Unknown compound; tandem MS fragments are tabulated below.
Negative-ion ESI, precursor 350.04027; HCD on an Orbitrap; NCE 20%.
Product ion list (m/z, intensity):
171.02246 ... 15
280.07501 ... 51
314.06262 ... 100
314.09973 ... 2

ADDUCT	[M+Cl]-
NEUTRAL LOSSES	ClH (hydrogen chloride) to 314.06262
FORMULA	C12H17N3O3S2
GROUPS	aniline nitrogen, sulfonamide, benzene ring
NAME	4-({[(tetrahydro-2-furanylmethyl)amino]carbothioyl}amino)benzenesulfonamide
SMILES	NS(=O)(=O)c1ccc(NC(=S)NCC2CCCO2)cc1
